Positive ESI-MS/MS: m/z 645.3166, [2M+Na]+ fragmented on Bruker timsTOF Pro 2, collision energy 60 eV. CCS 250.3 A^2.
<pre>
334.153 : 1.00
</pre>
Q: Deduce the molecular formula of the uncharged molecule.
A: C18H21N3O2
Q: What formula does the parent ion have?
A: C36H42N6NaO4+
Q: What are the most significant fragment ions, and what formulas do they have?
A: 334.153 C18H21N3NaO2+
